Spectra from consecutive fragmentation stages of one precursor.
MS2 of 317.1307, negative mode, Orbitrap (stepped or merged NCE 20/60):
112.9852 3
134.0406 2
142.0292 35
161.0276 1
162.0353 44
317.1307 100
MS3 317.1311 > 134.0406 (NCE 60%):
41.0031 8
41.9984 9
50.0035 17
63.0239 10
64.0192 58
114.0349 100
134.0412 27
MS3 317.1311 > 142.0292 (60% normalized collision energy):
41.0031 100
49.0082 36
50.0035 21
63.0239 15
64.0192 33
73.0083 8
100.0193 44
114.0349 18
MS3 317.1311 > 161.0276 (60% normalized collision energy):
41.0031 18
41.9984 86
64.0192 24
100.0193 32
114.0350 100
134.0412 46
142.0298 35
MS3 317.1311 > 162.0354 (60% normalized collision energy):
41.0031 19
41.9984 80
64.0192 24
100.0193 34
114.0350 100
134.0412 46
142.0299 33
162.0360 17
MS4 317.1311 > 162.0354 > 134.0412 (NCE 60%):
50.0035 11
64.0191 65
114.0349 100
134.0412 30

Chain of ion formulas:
C17H18FN2O3- -(C9H13NO3)-> C8H5FN-
C17H18FN2O3- -(C8H14FNO2)-> C9H4NO-
{"adduct": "[M-H]-", "formula": "C17H19FN2O3", "smiles": "c1(F)ccc2[nH]c(=O)cc(C(=O)N3CCOCC3(C)CC)c2c1"}
